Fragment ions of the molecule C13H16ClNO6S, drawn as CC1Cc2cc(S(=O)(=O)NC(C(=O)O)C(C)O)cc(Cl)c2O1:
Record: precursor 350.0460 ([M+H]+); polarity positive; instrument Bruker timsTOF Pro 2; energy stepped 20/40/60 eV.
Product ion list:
77.040:5 (C6H5+)
84.044:17 (C4H6NO+)
97.067:10
98.095:6
102.056:100 (C4H8NO2+)
105.072:11
112.023:4
137.063:6
167.025:17 (C9H8ClO+)
183.022:3
232.985:8
CCS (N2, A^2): 183.2
